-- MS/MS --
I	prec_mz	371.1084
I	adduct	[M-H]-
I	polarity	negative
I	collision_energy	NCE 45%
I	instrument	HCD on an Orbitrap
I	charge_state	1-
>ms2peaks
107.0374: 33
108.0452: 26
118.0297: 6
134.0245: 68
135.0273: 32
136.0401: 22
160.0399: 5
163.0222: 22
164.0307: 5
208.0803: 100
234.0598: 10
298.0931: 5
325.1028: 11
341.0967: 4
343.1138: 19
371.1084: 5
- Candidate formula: C19H20N2O4S
- Neutral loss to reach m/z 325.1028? CH2O2
- Compound: N5-(2H-1,3-BENZODIOXOL-5-YL)-N2,N2-DIMETHYL-4,5,6,7-TETRAHYDRO-1-BENZOTHIOPHENE-2,5-DICARBOXAMIDE
- Which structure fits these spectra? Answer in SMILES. s1c(C(=O)N(C)C)cc2c1CCC(C(=O)Nc1ccc3c(c1)OCO3)C2
